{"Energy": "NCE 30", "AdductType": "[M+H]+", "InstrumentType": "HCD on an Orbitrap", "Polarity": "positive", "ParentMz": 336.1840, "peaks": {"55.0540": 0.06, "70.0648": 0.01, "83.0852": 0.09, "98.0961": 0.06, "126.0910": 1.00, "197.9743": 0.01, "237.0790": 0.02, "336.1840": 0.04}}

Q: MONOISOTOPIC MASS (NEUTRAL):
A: 335.1764
Q: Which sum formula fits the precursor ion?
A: C18H27ClN3O+
Q: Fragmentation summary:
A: 126.0910 C7H12NO+, 98.0961 C6H12N+, 83.0852 C6H11+
Q: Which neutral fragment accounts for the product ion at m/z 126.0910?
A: C11H15ClN2
Q: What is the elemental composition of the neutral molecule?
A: C18H26ClN3O
Q: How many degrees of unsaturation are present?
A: 7
Q: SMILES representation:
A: Cc1ccc(N2CCN(C(=O)N3CCCCCC3)CC2)cc1Cl
